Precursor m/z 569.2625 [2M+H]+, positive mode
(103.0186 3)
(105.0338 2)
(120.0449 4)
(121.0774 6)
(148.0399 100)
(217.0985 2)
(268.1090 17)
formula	C15H16N4O2
smiles	O=C(c1ccc(C(N)=O)cc1)N1CCCC1c1cn[nH]c1
instrument	Bruker timsTOF Pro 2
collision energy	60 eV
ccs	230.1
